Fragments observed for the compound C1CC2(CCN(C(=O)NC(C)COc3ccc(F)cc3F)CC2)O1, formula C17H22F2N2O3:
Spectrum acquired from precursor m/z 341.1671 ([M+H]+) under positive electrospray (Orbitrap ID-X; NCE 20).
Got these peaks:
strong (>30%): 136.076 [C8H10NO+] 154.086 [C8H12NO2+]
medium (5-30%): 82.065 [C5H8N+] 91.054 [C7H7+] 93.070 [C7H9+] 110.096 [C7H12N+] 124.075 [C7H10NO+] 126.055 [C6H8NO2+] 128.107 [C7H14NO+] 311.158 [C16H21F2N2O2+] 341.168 [C17H23F2N2O3+]
weak (<5%): 98.096 [C6H12N+] 107.049 [C7H7O+] 172.097 209.086
